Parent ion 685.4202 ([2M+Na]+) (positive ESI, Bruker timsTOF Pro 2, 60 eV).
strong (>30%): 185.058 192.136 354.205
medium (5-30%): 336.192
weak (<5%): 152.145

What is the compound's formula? C20H29NO3
Fragmentation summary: 354.205 C20H29NNaO3+, 336.192 C20H27NNaO2+, 192.136 C10H19NNaO+, 185.058 C10H10NaO2+
What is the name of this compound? 2-[2-(2-hydroxycyclohexyl)pyrrolidine-1-carbonyl]-5-(propan-2-yl)phenol
Structure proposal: CC(C)c1ccc(C(=O)N2CCCC2C2CCCCC2O)c(O)c1
